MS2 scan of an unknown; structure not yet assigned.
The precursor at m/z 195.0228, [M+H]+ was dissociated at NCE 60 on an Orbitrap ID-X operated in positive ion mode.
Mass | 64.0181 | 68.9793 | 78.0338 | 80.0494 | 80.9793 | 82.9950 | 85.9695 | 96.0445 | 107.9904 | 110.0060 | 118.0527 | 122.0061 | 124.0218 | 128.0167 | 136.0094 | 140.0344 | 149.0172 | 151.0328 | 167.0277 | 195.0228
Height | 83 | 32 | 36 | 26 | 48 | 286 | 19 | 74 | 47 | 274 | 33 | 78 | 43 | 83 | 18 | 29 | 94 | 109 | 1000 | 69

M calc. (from [M+H]+): 195.0228 - 1.0073 = 194.0155 Da
Exam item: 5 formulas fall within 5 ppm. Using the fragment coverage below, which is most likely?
C8H3F5 +0.2 ppm, 0%
C6F2N6 +1.4 ppm, 0%
C8H6N2O2S +2.7 ppm, 99%
C5H7FN2O3S -3.2 ppm, 40%
Consensus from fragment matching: C8H6N2O2S (+2.7 ppm error, RDBE 7).
My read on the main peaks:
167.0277 C7H7N2OS+, loss of carbon monoxide (CO)
151.0328 C7H7N2S+, loss of carbon dioxide (CO2)
149.0172 C7H5N2S+, loss of formic acid (or H2O + CO) (CH2O2)
Formula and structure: C8H6N2O2S; Cc1nsc2ncc(C(=O)O)cc12
